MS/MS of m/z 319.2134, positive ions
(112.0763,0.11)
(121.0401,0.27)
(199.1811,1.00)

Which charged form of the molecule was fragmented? [M+H]+
Uncharged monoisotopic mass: 318.2056
Possible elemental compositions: C17H26N4O2 (+1.7 ppm), C12H27ClN8 (+4.4 ppm), C16H30O6 (+5.9 ppm), C10H23FN10O (+6.6 ppm); 13 CHNOPSFCl formulas within 10 ppm
From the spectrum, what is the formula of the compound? C17H26N4O2
What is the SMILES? N1(C(=O)Nc2ccncc2)CCC(C(=O)NC(C)C(C)C)CC1
MS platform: Bruker timsTOF Pro 2
Which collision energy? 20 eV
Collision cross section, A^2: 181.4
